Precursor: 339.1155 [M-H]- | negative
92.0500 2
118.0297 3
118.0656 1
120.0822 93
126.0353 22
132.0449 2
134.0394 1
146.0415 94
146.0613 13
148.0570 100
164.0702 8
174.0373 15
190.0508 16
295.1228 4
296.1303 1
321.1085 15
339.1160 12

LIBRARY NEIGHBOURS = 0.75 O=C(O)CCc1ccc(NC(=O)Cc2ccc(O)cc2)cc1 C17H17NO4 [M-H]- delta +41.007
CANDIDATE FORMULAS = C19H17FN2O3 (+1.3 ppm), C11H18F6N2O3 (+1.8 ppm), C13H26Cl2N4S (-8.1 ppm); 69 CHNOPSFCl formulas within 10 ppm
FORMULA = C19H17FN2O3
FRAGMENTS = 321.1085 C19H14FN2O2-; 190.0508 C10H8NO3-; 174.0373 C10H5FNO-; 148.0570 C9H7FN-; 146.0613 C9H8NO-; 146.0415 C9H5FN-; 126.0353 C9H4N-; 120.0822 C8H10N-
SMILES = O=C(O)CCc1ccc(NC(=O)Cc2c[nH]c3ccc(F)cc23)cc1
INSTRUMENT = Bruker timsTOF Pro 2
COLLISION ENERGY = 40 eV
CCS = 171.4
